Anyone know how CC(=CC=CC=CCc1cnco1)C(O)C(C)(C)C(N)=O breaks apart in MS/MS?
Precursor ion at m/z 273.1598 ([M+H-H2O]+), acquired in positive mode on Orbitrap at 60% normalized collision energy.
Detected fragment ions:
| m/z | rel. int. | ion |
|---|---|---|
| 131.085 | 100 |  |
| 82.028 | 59 | C4H4NO+ |
| 91.054 | 56 | C7H7+ |
| 67.054 | 30 | C5H7+ |
| 117.070 | 29 | C9H9+ |
| 105.070 | 29 | C8H9+ |
| 95.085 | 24 | C7H11+ |
| 129.070 | 19 |  |
| 145.101 | 17 | C11H13+ |
| 143.073 | 16 | C10H9N+ |
| 53.038 | 15 | C4H5+ |
| 93.070 | 15 | C7H9+ |
| 115.054 | 15 | C9H7+ |
| 58.065 | 14 | C3H8N+ |
| 128.062 | 13 |  |
| 79.054 | 13 | C6H7+ |
